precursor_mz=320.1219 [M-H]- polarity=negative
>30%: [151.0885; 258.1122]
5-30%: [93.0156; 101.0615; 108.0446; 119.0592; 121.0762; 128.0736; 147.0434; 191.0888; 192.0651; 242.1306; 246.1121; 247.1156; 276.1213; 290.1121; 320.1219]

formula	C16H17F2N3O2
groups	amide, benzene ring, imidazole, aryl fluoride
smiles	O=C(NCc1cc(F)ccc1F)C1CCCOC1c1ncc[nH]1
instrument	Bruker timsTOF Pro 2
collision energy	20/40/60 eV combined
ccs	191.2
